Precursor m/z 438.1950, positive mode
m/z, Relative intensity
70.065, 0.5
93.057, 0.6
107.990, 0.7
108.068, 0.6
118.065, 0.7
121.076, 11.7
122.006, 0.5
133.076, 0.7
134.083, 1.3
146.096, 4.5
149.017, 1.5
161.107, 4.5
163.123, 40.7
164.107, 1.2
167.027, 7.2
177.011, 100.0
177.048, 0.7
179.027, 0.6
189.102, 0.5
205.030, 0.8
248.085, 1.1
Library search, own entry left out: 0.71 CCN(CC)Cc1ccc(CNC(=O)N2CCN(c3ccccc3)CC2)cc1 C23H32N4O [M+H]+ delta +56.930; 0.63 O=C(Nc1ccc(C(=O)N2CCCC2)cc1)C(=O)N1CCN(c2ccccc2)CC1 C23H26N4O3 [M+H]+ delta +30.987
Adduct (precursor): [M+H]+
Write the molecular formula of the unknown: C23H27N5O2S
Assign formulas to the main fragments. 177.011 C8H5N2OS+, 163.123 C10H15N2+, 161.107 C10H13N2+, 146.096 C10H12N+, 121.076 C7H9N2+
Proposed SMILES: CCCC(NC(=O)c1cnc2snc(C)c2c1)C(=O)Nc1cccc(N2CCCC2)c1
Which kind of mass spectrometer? Orbitrap ID-X
Collision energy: 60% (normalized)
